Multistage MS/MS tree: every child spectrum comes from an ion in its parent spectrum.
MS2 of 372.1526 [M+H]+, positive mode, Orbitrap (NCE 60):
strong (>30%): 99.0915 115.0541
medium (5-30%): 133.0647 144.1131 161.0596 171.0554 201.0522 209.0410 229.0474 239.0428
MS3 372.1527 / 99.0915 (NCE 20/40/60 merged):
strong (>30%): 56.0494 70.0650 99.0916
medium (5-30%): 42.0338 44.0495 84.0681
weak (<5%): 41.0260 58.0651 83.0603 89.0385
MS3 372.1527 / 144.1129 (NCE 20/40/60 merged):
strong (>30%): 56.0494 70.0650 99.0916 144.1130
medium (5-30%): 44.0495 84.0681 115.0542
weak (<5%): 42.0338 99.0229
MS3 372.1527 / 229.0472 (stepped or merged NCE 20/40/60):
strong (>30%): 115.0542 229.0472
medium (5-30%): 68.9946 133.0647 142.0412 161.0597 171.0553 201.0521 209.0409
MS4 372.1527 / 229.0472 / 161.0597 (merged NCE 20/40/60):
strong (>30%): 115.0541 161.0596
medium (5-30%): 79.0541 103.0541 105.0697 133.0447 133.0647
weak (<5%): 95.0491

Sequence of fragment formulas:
C17H21F3N3O3+, minus C12H10F3NO3 gives C5H11N2+
C17H21F3N3O3+, minus C11H7F3O2 gives C6H14N3O+
C17H21F3N3O3+, minus C6H13N3O gives C11H8F3O2+
Formula: C17H20F3N3O3
Smiles: NC(=O)CN1CCN(C(=O)C2CC2c2ccc(OC(F)(F)F)cc2)CC1
Name: 2-{4-[(1R,2R)-2-[4-(trifluoromethoxy)phenyl]cyclopropanecarbonyl]piperazin-1-yl}acetamide
